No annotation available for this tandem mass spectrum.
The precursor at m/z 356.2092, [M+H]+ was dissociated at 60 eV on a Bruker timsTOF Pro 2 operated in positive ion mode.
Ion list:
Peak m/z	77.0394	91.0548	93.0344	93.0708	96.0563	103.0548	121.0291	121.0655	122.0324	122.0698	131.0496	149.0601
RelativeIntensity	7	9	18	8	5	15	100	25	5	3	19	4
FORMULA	C19H25N5O2
GROUPS	amide; tertiary amine; aniline nitrogen; benzene ring; pyrrolidine; pyrimidine
SMILES	CCOc1ccccc1C(=O)N1CCC(N(C)Cc2nccc(N)n2)C1
